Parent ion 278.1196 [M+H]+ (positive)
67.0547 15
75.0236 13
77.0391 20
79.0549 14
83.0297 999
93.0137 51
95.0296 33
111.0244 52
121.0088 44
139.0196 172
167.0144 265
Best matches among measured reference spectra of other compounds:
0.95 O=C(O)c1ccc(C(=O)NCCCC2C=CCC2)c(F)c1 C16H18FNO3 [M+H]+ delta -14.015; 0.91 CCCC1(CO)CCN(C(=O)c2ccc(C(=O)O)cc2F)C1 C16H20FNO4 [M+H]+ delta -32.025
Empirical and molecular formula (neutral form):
C15H16FNO3
Which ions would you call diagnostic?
77.0391 = phenyl
Anyone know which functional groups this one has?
carboxylic acid; amide; benzene ring; aryl fluoride
Structure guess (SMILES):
O=C(O)c1ccc(C(=O)NCC2(C3CC3)CC2)c(F)c1
Instrument:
Bruker timsTOF Pro 2
CE:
60 eV
CCS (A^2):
163.4
